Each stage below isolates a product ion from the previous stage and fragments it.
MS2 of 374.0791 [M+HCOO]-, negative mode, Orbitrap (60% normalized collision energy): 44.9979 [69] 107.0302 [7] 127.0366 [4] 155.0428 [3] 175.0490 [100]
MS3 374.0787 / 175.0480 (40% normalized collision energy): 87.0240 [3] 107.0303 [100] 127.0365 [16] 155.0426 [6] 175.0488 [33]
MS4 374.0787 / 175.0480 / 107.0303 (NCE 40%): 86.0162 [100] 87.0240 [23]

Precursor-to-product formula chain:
C15H15F3N3O3S-, minus C8H9NO3S gives C7H6F3N2-
formula	C14H14F3N3OS
smiles	O=C(NCCn1nc(C(F)(F)F)cc1C1CC1)c1ccsc1
